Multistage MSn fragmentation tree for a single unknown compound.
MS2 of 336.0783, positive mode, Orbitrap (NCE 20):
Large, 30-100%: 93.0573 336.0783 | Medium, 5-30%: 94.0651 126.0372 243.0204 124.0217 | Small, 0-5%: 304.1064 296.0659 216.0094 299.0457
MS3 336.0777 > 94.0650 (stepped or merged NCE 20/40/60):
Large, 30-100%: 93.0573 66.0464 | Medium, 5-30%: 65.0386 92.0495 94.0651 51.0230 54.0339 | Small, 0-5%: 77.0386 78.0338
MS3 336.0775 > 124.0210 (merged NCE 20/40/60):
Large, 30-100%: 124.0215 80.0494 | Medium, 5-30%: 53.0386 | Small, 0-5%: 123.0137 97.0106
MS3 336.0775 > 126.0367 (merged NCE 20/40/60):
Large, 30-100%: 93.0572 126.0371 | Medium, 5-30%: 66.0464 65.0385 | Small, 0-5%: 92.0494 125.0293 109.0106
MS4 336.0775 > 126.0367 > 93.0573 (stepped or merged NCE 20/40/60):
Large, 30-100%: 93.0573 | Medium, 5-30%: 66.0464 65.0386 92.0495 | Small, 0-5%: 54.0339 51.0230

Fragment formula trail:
C16H13F3N3S+ -(C10H5F3N2S)-> C6H8N+
C16H13F3N3S+ -(C10H7F3N2)-> C6H6NS+
C16H13F3N3S+ -(C10H5F3N2)-> C6H8NS+ -(HS)-> C6H7N+
Adduct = [M+H]+
Formula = C16H12F3N3S
Smiles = N#CC(=C(N)Sc1ccc(N)cc1)c1ccccc1C(F)(F)F
Name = Benzeneacetonitrile, .alpha.-[amino[(4-aminophenyl)thio]methylene]-2-(trifluoromethyl)-
